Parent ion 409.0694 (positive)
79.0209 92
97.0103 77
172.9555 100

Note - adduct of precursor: [M+Na]+
Elemental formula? C17H20Cl2N2O4
What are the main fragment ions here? 172.9555 C7H3Cl2O+
Assigned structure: COC(=O)C(C)CNC(=O)C1CCCN1C(=O)c1cc(Cl)cc(Cl)c1
Instrument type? Orbitrap ID-X
CE: NCE 45
